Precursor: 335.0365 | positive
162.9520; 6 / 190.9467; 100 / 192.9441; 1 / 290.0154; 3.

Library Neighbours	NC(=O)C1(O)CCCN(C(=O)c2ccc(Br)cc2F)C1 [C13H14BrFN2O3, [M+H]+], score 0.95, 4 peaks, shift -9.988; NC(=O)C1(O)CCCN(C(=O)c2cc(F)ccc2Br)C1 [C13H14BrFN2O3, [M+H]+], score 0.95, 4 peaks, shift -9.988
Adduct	[M+H]+
Neutral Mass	334.0287
Formula	C13H13Cl2FN2O3
Fragments	190.9467 C7H2Cl2FO+; 162.9520 C6H2Cl2F+
Smiles	NC(=O)C1(O)CCCN(C(=O)c2cc(F)c(Cl)cc2Cl)C1
Instrument	Bruker timsTOF Pro 2
Collision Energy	40 eV
Ccs	167.8
